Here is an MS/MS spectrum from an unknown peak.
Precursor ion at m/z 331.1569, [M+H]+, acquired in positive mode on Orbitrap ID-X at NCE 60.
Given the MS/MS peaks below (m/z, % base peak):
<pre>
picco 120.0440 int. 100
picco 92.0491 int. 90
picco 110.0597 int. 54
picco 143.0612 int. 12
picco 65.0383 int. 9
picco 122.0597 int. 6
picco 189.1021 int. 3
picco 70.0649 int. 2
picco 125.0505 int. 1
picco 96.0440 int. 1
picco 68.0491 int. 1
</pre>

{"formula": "C17H19FN4O2", "smiles": "CCc1ncnc(OC2CCN(C(=O)c3cccnc3C)C2)c1F"}
